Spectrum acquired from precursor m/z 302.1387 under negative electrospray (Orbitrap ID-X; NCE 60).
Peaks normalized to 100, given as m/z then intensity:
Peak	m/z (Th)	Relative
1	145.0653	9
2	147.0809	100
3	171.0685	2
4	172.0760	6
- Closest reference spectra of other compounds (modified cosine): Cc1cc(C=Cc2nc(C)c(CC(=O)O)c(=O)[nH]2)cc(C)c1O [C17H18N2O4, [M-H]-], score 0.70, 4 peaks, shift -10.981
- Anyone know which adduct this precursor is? [M-H]-
- Top-ranked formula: C17H21NO4
- Assign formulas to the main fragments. 172.0760 C11H10NO-; 147.0809 C10H11O-; 145.0653 C10H9O-
- Proposed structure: Cc1cc2c(cc1C)OC(C(=O)N1CCCC(C(=O)O)C1)C2
